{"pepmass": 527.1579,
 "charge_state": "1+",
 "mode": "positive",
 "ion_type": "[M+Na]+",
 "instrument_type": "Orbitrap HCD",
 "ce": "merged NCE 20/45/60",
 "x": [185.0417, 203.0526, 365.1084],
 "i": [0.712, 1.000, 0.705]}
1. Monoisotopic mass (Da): 504.1690
2. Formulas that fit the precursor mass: C18H32O16 (-0.7 ppm), C25H30Cl2N4O3 (-1.6 ppm), C21H33N2O8PS (-1.7 ppm), C21H39ClFO4PS2 (-2.6 ppm), C16H31ClFN6O7P (+4.4 ppm); 204 CHNOPSFCl formulas within 5 ppm
3. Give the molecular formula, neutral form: C18H32O16
4. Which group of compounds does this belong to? Organooxygen compounds / Carbohydrates and carbohydrate conjugates
5. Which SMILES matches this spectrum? OCC1OC(OC2C(O)C(CO)OC2(CO)OC2OC(CO)C(O)C(O)C2O)C(O)C(O)C1O
6. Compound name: Melezitose
